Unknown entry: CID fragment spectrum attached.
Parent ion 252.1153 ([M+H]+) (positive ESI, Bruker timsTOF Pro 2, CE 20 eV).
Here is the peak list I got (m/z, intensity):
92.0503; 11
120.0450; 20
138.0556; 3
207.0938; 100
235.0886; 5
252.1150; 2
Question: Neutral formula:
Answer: C12H14FN3O2
Question: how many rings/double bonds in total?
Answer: 7
Question: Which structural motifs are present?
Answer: amide, pyridine, pyrrolidine
Question: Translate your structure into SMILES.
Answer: Cc1cccc(C(=O)N2CC(F)CC2C(N)=O)n1
Question: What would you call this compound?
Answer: (2S,4R)-4-fluoro-1-(6-methylpyridine-2-carbonyl)pyrrolidine-2-carboxamide
